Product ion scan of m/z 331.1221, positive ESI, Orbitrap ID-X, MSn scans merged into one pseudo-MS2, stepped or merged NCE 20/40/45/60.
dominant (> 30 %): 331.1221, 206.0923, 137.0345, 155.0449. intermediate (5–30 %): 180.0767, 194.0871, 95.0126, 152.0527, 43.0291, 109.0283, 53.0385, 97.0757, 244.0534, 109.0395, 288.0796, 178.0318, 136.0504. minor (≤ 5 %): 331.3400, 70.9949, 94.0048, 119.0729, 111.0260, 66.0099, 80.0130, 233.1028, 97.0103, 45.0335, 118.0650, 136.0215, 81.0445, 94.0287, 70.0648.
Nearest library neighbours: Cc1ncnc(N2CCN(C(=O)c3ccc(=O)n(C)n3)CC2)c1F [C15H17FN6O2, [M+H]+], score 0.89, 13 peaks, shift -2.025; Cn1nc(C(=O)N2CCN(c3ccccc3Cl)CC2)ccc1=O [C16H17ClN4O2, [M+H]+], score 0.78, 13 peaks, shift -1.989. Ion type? [M+H-H2O]+. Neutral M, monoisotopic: 348.1256. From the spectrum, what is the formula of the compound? C16H20N4O3S. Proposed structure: Cn1nc(C(=O)N2CCN(CC(O)c3cccs3)CC2)ccc1=O.
